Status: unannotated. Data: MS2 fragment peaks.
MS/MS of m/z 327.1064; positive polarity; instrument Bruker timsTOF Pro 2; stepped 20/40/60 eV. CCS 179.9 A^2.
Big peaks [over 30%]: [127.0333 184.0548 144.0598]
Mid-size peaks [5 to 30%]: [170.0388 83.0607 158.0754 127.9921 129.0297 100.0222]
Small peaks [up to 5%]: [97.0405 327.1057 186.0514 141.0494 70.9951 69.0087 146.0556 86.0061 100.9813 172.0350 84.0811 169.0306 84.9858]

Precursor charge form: [M+H]+
Identify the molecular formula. C12H18N6OS2
Annotation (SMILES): CNc1nc(CNC(=O)Nc2nnc(C(C)(C)C)s2)cs1
